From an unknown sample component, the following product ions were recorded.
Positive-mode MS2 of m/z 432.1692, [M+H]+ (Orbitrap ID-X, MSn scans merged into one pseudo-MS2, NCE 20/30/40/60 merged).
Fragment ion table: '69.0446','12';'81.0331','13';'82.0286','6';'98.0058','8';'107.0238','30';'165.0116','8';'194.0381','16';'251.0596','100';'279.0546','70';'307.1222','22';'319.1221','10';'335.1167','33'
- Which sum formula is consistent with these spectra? C20H25N5O4S
- 2D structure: Cn1c(=O)c2c(SCC(=O)NCc3ccco3)nc(CC(C)(C)C)nc2n(C)c1=O
